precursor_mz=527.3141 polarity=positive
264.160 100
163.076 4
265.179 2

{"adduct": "[2M+H]+", "formula": "C15H21NO3", "fragments": "264.160 C15H22NO3+, 163.076 C10H11O2+", "groups": "amide; alcohol; methoxy; benzene ring; pyrrolidine", "smiles": "COc1c(C)cc(C(=O)N2CCCC2CO)cc1C", "instrument": "Bruker timsTOF Pro 2", "collision_energy": "20 eV"}
